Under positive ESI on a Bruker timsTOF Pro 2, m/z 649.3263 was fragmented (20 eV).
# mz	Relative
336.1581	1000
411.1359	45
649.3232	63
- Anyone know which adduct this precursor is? [2M+Na]+
- What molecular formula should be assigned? C19H23NO3
